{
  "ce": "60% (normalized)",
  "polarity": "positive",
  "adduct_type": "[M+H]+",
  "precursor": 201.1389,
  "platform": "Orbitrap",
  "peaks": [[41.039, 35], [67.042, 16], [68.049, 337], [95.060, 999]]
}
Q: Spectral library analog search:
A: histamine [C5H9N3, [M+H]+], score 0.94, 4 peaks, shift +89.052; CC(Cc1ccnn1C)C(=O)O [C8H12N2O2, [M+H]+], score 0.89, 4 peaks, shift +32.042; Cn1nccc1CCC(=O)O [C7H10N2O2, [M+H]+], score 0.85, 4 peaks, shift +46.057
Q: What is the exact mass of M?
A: 200.1313
Q: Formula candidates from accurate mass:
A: C13H16N2 (+1.4 ppm), C10H17FN2O (-4.3 ppm)
Q: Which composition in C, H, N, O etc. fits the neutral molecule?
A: C13H16N2
Q: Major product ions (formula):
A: 95.060 C5H7N2+
Q: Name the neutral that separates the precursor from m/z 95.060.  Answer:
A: C8H10
Q: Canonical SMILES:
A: Cc1cccc(C(C)c2cnc[nH]2)c1C
